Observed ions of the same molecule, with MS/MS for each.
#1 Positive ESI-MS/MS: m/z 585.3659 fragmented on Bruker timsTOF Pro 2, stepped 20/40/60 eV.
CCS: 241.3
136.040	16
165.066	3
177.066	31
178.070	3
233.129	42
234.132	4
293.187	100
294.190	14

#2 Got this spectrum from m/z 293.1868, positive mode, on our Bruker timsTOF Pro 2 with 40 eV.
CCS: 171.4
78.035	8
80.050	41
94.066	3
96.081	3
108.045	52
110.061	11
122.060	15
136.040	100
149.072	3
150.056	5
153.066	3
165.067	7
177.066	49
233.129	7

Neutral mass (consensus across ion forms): 292.1793 from 585.3659 as [2M+H]+; 292.1795 from 293.1868 as [M+H]+
Q: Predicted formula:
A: C16H24N2O3
Q: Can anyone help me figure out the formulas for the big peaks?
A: from the [2M+H]+ precursor, 293.187 C16H25N2O3+, 233.129 C13H17N2O2+, 177.066 C9H9N2O2+, 165.066 C8H9N2O2+, 136.040 C7H6NO2+
Q: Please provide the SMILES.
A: CCCOC1CCCN(C(=O)c2ccn(C)c(=O)c2)CC1
Q: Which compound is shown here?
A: 1-methyl-4-(4-propoxyazepane-1-carbonyl)-1,2-dihydropyridin-2-one
